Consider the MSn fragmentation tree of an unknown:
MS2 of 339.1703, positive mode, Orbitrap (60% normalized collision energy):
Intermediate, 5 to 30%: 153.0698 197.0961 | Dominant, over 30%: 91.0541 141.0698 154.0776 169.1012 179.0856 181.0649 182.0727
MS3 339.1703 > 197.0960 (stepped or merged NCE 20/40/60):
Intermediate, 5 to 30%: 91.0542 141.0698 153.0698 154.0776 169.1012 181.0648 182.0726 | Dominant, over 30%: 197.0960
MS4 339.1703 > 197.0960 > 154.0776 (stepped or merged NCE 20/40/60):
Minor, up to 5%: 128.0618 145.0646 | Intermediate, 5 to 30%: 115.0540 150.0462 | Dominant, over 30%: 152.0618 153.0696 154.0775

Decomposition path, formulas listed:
C20H23N2O3+ -(C6H10N2O2)-> C14H13O+ -(C2H3O)-> C12H10+
Adduct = [M+H]+
Formula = C20H22N2O3
Smiles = Cc1ccc(Oc2ccccc2CNC(=O)C2CCNC(=O)C2)cc1
